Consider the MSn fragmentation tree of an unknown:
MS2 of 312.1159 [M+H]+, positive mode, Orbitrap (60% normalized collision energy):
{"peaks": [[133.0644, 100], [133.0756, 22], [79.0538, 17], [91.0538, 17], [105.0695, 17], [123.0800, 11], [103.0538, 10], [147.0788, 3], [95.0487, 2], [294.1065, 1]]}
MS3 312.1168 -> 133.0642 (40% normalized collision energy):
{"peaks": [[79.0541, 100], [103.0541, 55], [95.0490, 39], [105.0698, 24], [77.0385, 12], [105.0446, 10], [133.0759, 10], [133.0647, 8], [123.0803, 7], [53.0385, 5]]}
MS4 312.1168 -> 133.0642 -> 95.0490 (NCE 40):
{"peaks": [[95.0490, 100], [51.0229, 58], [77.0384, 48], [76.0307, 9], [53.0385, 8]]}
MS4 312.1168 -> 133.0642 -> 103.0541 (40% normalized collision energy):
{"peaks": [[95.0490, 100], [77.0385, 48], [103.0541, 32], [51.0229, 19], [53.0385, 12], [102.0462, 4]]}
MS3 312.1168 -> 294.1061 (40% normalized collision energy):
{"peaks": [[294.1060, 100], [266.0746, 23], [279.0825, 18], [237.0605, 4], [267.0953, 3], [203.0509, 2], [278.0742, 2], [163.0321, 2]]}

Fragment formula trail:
C17H18N3OS+ -(C8H9N3S)-> C9H9O+ -(C3H2)-> C6H7O+
C17H18N3OS+ -(C8H9N3S)-> C9H9O+ -(CH2O)-> C8H7+
C17H18N3OS+ -(H2O)-> C17H16N3S+
Formula: C17H17N3OS
Smiles: CCc1ccc(C(=O)Nc2cc(-c3ccn[nH]3)sc2C)cc1
Name: 4-ETHYL-N-[2-METHYL-5-(1H-PYRAZOL-5-YL)THIOPHEN-3-YL]BENZAMIDE
